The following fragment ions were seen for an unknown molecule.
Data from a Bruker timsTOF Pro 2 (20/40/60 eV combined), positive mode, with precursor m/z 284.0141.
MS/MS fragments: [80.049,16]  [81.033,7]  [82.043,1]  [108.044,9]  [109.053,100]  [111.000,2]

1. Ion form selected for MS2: [M+H]+
2. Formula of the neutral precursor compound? C12H10ClNO3S
3. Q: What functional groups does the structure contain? phenol; aniline nitrogen; sulfonamide; benzene ring; aryl chloride
4. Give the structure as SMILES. O=S(=O)(Nc1cccc(O)c1)c1ccc(Cl)cc1
